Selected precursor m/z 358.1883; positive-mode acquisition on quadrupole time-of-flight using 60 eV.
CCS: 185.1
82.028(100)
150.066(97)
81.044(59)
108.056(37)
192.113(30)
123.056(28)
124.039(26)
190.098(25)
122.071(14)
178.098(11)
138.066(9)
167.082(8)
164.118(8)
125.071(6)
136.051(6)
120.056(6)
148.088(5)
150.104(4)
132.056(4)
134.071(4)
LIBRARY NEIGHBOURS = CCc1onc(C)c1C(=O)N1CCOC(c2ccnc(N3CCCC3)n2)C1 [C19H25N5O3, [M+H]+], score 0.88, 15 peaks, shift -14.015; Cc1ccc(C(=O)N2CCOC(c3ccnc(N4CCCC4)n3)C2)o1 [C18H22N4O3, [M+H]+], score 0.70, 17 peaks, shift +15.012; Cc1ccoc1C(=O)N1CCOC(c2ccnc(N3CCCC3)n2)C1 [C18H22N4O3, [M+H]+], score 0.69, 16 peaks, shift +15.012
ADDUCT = [M+H]+
FORMULA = C18H23N5O3
GROUPS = amide; morpholine; pyrrolidine; pyrimidine
SMILES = Cc1noc(C)c1C(=O)N1CCOC(c2ccnc(N3CCCC3)n2)C1
